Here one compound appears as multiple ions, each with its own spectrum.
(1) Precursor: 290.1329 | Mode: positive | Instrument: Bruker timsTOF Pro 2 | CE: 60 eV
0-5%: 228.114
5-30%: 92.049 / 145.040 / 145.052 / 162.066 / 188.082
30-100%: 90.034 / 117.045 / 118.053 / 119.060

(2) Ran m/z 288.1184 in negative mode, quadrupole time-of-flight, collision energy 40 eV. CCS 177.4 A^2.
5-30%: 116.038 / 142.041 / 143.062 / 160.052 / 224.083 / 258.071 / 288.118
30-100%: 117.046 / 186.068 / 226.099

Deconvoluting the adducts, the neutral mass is 289.1256 from 290.1329 as [M+H]+; 289.1257 from 288.1184 as [M-H]-.
What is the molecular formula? C15H19N3OS. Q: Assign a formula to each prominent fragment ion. from the [M+H]+ precursor, 145.040 C8H5N2O+, 119.060 C7H7N2+, 118.053 C7H6N2+, 117.045 C7H5N2+, 90.034 C6H4N+. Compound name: N-[3-(ethylsulfanyl)cyclopentyl]-1H-1,3-benzodiazole-5-carboxamide. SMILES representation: CCSC1CCC(NC(=O)c2ccc3[nH]cnc3c2)C1.
